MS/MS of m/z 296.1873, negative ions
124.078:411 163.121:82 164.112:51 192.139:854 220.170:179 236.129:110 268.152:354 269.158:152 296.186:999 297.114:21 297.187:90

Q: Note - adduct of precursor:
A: [M-H]-
Q: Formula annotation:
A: C16H27NO4
Q: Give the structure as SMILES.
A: COCCC1(C(=O)N2CCCC(CCC(=O)O)C2)CCC1
Q: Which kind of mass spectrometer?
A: Bruker timsTOF Pro 2
Q: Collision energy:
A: 40 eV
Q: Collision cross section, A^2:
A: 171.9
